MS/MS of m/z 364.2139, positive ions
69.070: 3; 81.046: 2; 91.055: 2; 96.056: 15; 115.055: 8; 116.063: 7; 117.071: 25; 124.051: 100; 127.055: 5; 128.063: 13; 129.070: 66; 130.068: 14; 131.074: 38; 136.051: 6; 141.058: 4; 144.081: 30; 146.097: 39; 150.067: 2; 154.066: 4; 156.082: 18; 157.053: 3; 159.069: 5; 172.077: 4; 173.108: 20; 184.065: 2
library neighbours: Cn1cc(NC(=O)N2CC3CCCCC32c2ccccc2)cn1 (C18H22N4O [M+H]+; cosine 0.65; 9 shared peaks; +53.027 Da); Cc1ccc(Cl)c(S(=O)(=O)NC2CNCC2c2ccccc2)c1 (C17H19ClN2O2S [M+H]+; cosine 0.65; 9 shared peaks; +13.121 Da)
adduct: [M+H]+
neutral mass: 363.2059
formula: C21H25N5O
precursor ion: C21H26N5O+
fragments: 146.097 C10H12N+, 144.081 C10H10N+, 131.074 C9H9N+, 129.070 C10H9+, 124.051 C5H6N3O+
rdbe: 12
groups: nitrile, urea, benzene ring, pyrazole
smiles: Cc1cc(NC(=O)N2CCc3c(CC#N)cccc3C2)nn1C(C)C1CC1
instrument: Bruker timsTOF Pro 2
collision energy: 60 eV
ccs: 195.4
